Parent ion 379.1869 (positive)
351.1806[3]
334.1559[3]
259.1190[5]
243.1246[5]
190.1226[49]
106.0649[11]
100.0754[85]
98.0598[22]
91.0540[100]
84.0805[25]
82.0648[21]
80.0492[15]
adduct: [M+H]+
candidate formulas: C12H26N8O4S (-0.4 ppm), C16H27FN2O7 (-1.6 ppm), C20H22N6O2 (-2.1 ppm), C16H30ClF3O4 (+3.0 ppm), C13H27N6O5P (+4.1 ppm); 42 CHNOPSFCl formulas within 5 ppm
formula: C20H22N6O2
precursor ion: C20H23N6O2+
fragments: 190.1226 C12H16NO+, 100.0754 C5H10NO+, 98.0598 C5H8NO+, 91.0540 C7H7+, 84.0805 C5H10N+
smiles: O=C(CN1CCC(OCc2ccccc2)C1)Nc1cccc(-c2nn[nH]n2)c1
instrument: Orbitrap ID-X
collision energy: 30% (normalized)
